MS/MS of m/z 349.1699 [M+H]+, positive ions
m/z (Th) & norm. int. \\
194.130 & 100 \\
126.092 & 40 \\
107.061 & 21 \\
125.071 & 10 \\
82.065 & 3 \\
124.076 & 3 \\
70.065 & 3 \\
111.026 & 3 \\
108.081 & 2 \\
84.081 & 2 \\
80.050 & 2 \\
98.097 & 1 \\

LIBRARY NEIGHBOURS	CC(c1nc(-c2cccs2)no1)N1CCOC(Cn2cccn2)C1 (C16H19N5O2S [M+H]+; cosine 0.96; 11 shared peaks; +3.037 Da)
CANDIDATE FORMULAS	C12H27F2N2O5P (+0.2 ppm), C17H24N4O2S (+1.8 ppm), C13H24N4O7 (-5.4 ppm), C14H25ClF4N2O (+10.0 ppm); 58 CHNOPSFCl formulas within 10 ppm
FORMULA	C17H24N4O2S
PRECURSOR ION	C17H25N4O2S+
FRAGMENTS	194.130 C10H16N3O+; 126.092 C7H12NO+; 125.071 C6H9N2O+; 107.061 C6H7N2+; 82.065 C5H8N+
SMILES	C1COC(Cn2cccn2)CN1C(C)C(=O)NCCc1cccs1
INSTRUMENT	Bruker timsTOF Pro 2
COLLISION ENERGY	40 eV
CCS	178.7
